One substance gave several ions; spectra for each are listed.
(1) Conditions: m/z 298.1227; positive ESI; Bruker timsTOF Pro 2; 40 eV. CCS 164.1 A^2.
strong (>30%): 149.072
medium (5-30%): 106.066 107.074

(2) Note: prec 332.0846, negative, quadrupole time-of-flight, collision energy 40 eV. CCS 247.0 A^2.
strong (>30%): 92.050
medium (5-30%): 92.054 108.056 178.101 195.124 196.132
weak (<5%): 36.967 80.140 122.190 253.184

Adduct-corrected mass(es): 297.1154 from 298.1227 as [M+H]+; 297.1152 from 332.0846 as [M+Cl]-.
Predicted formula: C13H19N3O3S
Fragment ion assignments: from the [M+Cl]- precursor, 92.054 C3H10NS-; 92.050 C6H6N-
Suggested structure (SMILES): Cc1ccc(CNC(=O)N(C)C2CCS(=O)(=O)C2)cn1
